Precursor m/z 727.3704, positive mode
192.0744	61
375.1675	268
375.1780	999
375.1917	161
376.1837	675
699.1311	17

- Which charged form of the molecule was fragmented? [2M+Na]+
- Chemical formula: C20H24N4O2
- Assign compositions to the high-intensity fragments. 192.0744 C7H11N3NaO2+
- Compute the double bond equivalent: 11
- SMILES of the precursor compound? CC(NC(=O)C1CCCN(C(N)=O)C1)c1ccc(-c2cccnc2)cc1
- What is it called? N3-{1-[4-(pyridin-3-yl)phenyl]ethyl}piperidine-1,3-dicarboxamide
- Instrument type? Bruker timsTOF Pro 2
- Collision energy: 60 eV
- CCS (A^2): 256.6
